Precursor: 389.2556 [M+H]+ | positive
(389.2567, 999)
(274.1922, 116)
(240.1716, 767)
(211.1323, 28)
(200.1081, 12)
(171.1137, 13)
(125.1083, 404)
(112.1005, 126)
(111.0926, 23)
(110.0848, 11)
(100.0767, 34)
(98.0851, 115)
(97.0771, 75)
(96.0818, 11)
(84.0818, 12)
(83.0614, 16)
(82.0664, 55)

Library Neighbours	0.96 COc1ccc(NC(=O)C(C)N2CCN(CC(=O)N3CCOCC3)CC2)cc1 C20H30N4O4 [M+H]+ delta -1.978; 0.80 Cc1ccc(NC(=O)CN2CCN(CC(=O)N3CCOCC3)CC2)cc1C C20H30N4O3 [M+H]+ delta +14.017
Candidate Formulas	C19H37N2O4P (-2.0 ppm), C21H32N4O3 (+2.3 ppm), C20H36O7 (+5.7 ppm), C21H35ClF2N2 (+6.8 ppm), C18H34ClFN6 (-8.8 ppm); 33 CHNOPSFCl formulas within 10 ppm
Formula	C21H32N4O3
Fragments	274.1922 C16H24N3O+, 240.1716 C12H22N3O2+, 125.1083 C7H13N2+, 112.1005 C6H12N2+, 98.0851 C5H10N2+
Groups	amide, tertiary amine, benzene ring, piperazine, morpholine
Smiles	C(=O)(CN1CCN(C(C)C(=O)Nc2cc(C)ccc2C)CC1)N1CCOCC1
Instrument	Bruker timsTOF Pro 2
Collision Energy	20/40/60 eV combined
Ccs	202.8
